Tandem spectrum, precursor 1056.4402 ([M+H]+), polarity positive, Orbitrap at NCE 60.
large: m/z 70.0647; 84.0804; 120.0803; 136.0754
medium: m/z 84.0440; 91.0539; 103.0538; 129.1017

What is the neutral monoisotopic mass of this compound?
1055.4317
Molecular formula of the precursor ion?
C46H66N13O12S2+
Peak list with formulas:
136.0754 C8H10NO+; 120.0803 C8H10N+; 91.0539 C7H7+; 70.0647 C4H8N+
What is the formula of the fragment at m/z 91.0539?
C7H7+
Proposed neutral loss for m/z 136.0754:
C38H56N12O11S2
Which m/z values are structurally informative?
136.0754 = tyrosine immonium; 120.0803 = phenylalanine immonium; 91.0539 = benzyl/tropylium; 70.0647 = pyrrolinium (proline/pyrrolidine immonium)
What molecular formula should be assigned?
C46H65N13O12S2
How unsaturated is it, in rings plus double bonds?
21
Chemical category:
Amino acids, peptides, and analogues
Substructure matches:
amide; lactam; phenol; primary amine; benzene ring; pyrrolidine
Which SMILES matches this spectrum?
NCCCCC(NC(=O)C1CCCN1C(=O)C1CSSCC(N)C(=O)NC(Cc2ccc(O)cc2)C(=O)NC(Cc2ccccc2)C(=O)NC(CCC(N)=O)C(=O)NC(CC(N)=O)C(=O)N1)C(=O)NCC(N)=O
Which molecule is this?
Lypressin
